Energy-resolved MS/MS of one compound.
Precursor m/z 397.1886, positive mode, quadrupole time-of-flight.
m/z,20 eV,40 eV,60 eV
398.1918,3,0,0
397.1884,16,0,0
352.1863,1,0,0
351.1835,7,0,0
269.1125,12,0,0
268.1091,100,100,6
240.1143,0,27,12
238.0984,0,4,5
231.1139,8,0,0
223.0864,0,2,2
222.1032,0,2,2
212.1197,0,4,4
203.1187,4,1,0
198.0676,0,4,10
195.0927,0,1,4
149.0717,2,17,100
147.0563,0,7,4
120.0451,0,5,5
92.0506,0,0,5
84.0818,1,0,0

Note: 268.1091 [C15H14N3O2+] is the top peak at low CE, replaced by 149.0717 [C8H9N2O+] once the energy is high.
ADDUCT	[M+H]+
FRAGMENTS	268.1091 C15H14N3O2+; 240.1143 C14H14N3O+; 198.0676 C11H8N3O+; 149.0717 C8H9N2O+
FORMULA	C21H24N4O4
SMILES	O=C(Nc1cccc(C(=O)N2CCCCC2C(=O)O)c1)c1n[nH]c2c1CCCC2
